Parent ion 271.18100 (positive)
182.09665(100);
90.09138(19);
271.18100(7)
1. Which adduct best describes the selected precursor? [M+H]+
2. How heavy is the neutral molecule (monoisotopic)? 270.1732
3. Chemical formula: C17H22N2O
4. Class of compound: Benzylethers
5. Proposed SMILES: CC(OCCN(C)C)(c1ccccc1)c1ccccn1
6. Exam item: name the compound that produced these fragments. UNII-WC177DTO9Q
7. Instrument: Orbitrap ID-X
8. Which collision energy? NCE 15
